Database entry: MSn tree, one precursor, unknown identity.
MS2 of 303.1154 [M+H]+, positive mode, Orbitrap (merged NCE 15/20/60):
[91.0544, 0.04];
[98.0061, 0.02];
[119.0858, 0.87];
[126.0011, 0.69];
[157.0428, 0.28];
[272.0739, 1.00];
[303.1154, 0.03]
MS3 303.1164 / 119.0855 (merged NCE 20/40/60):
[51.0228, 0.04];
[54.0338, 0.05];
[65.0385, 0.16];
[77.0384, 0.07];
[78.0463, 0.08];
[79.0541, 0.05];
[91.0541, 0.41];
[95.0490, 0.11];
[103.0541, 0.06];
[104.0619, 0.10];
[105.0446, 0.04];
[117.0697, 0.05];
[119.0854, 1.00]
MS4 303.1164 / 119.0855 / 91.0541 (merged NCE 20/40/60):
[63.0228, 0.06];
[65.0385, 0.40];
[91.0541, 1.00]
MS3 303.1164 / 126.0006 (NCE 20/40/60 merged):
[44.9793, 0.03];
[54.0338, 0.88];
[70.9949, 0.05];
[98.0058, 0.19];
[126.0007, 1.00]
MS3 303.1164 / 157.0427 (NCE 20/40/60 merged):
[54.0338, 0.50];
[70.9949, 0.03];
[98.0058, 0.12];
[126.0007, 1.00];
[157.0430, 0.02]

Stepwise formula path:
C16H19N2O2S+, minus C7H8N2O2S gives C9H11+, minus C2H4 gives C7H7+
C16H19N2O2S+, minus C11H15NO gives C5H4NOS+
C16H19N2O2S+, minus C10H10O gives C6H9N2OS+
- Elemental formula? C16H18N2O2S
- Enter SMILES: CNC(=O)c1ccsc1NC(=O)Cc1ccc(C)cc1C
